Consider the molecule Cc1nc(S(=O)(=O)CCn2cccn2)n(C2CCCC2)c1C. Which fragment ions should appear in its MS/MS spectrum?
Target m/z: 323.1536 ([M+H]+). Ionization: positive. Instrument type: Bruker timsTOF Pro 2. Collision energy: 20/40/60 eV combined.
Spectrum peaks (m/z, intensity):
95.061 / 6% <C5H7N2+>
96.069 / 9% <C5H8N2+>
97.076 / 6% <C5H9N2+>
111.056 / 3%
143.028 / 24% <C5H7N2OS+>
161.039 / 3%
187.054 / 100%
255.117 / 37% <C12H19N2O2S+>
